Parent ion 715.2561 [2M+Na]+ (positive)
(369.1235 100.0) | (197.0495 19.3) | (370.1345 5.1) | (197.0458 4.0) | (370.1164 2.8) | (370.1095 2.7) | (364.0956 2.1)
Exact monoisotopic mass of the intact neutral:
346.1329
MolecularFormula:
C18H19FN2O4
Give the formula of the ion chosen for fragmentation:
C36H38F2N4NaO8+
Chemical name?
4-[1-(7-fluoro-1-benzofuran-2-carbonyl)pyrrolidine-2-carbonyl]morpholine
Deduced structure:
O=C(C1CCCN1C(=O)c1cc2cccc(F)c2o1)N1CCOCC1
Instrument:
Bruker timsTOF Pro 2
Collision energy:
60 eV
CCS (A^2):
251.0
